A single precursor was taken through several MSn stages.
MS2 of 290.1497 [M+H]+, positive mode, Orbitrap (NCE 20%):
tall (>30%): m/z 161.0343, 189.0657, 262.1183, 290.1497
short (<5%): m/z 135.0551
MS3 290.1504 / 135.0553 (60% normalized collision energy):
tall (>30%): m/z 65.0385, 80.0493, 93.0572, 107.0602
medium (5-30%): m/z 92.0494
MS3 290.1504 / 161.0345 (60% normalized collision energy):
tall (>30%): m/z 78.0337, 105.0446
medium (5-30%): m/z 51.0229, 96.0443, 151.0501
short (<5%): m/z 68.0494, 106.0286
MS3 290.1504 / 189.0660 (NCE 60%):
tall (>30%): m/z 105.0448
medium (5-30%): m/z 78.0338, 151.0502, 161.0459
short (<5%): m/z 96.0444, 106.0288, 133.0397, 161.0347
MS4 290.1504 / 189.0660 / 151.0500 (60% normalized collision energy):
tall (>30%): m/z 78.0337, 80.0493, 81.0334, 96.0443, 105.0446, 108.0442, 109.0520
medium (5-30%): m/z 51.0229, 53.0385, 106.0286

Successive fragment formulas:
C15H20N3O3+, minus C8H13NO2 gives C7H7N2O+
C15H20N3O3+, minus C7H15NO gives C8H5N2O2+
C15H20N3O3+, minus C5H11NO gives C10H9N2O2+, minus C3H2 gives C7H7N2O2+
1. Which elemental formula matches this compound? C15H19N3O3
2. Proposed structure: C1(CNC(=O)c2ccc3nc(OCC)[nH]c3c2)CCCO1
